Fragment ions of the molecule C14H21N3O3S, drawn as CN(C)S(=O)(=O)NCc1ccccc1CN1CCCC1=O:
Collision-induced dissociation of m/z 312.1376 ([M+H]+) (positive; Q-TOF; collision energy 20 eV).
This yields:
TALL [above 30% of base peak] | 267.081 [C12H15N2O3S+], 188.108 [C12H14NO+]
MEDIUM [5-30%] | 187.124 [C12H15N2+], 105.071 [C8H9+]
SHORT [below 5%] | 312.139 [C14H22N3O3S+]
Ion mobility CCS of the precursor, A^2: 165.9
